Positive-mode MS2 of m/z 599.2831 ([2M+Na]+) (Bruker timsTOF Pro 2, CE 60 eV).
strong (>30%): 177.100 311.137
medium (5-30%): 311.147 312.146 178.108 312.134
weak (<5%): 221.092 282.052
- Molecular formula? C16H20N2O3
- Structure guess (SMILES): O=C(NC1CC1)C1CCCN1C(=O)Cc1ccccc1O
